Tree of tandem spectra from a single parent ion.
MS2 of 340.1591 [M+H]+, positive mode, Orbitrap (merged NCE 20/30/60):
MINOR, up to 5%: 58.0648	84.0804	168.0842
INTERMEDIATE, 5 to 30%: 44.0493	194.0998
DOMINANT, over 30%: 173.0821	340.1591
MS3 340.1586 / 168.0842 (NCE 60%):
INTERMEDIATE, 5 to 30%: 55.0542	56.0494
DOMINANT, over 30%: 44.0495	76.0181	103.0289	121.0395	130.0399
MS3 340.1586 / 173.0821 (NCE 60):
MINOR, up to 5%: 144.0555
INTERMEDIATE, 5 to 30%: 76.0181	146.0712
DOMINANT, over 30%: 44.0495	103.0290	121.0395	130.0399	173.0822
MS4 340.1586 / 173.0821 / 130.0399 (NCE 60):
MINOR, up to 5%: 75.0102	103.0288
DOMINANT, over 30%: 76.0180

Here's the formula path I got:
C18H22N5S+, minus C9H8N4 gives C9H14NS+
C18H22N5S+, minus C9H13NS gives C9H9N4+, minus C2H5N gives C7H4N3+
formula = C18H21N5S
smiles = c1csc(C2CCN(CCNc3ncnc4cnccc34)CC2)c1
